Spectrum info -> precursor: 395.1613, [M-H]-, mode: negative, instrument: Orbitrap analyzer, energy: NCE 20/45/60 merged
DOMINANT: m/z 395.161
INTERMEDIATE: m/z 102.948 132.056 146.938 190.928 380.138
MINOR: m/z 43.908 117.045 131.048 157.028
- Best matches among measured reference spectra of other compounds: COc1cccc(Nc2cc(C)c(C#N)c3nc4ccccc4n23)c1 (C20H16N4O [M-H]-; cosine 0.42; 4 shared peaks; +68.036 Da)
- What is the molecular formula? C23H20N6O
- Give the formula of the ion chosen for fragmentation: C23H19N6O-
- Proposed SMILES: COc1cccc2c(NCc3ccccc3)nc(-n3c(N)nc4ccccc43)nc12
